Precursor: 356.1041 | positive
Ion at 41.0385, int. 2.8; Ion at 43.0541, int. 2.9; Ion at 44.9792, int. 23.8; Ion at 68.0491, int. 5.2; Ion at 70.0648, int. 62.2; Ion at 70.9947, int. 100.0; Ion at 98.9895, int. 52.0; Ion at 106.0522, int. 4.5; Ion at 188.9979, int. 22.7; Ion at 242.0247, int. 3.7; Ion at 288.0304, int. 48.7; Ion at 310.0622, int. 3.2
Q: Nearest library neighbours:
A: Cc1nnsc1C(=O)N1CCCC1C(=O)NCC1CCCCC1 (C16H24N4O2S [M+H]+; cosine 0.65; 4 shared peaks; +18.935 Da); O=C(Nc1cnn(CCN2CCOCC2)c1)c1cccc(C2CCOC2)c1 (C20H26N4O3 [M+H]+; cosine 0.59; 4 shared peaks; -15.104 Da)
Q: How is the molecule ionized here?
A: [M+H]+
Q: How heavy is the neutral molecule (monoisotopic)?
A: 355.0966
Q: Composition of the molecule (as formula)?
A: C16H16F3N3OS
Q: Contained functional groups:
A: amide; primary amine; benzene ring; pyrrolidine; thiazole; trifluoromethyl
Q: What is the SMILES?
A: Cc1sc(-c2ccc(C(F)(F)F)cc2)nc1C(=O)N1CCC(N)C1
Q: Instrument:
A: Orbitrap ID-X
Q: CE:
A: NCE 60%
